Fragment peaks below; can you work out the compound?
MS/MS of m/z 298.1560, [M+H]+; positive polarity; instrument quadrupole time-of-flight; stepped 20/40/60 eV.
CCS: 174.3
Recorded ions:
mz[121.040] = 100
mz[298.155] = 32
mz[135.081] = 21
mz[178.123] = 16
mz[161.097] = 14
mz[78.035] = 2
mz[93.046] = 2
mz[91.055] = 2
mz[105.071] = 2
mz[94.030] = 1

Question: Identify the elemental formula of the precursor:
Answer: C17H20N3O2+
Question: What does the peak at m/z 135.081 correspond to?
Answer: C9H11O+
Question: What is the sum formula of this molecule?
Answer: C17H19N3O2
Question: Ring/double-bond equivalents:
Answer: 10
Question: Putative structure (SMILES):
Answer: COc1ccc2c(c1)CCCN(C(=O)Nc1cccnc1)C2
